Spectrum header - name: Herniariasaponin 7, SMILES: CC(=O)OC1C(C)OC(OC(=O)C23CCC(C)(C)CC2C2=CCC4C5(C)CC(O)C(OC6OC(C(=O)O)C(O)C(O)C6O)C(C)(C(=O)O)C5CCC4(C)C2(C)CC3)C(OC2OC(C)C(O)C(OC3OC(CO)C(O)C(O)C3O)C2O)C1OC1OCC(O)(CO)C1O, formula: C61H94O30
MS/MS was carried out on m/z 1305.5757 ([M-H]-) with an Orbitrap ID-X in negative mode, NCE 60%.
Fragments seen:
71.013 57 C3H3O2-
72.993 100 C2HO3-
73.029 32 C3H5O2-
85.029 87 C4H5O2-
101.024 31 C4H5O3-
113.024 73 C5H5O3-
